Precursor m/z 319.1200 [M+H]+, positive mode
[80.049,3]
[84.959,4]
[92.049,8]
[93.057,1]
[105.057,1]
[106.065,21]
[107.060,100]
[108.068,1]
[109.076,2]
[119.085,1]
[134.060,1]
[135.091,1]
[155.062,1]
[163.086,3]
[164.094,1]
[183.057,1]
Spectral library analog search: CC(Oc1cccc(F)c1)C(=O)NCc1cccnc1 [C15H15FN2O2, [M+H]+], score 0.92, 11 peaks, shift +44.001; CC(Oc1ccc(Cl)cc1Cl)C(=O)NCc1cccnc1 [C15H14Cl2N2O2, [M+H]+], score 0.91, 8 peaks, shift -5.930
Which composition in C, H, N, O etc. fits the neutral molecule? C17H19ClN2O2
Please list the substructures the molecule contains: amide, benzene ring, pyridine, aryl chloride
Structure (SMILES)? c1ccncc1CNC(=O)C(C)Oc1cc(C)c(Cl)c(C)c1
MS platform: Orbitrap ID-X
Which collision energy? NCE 60
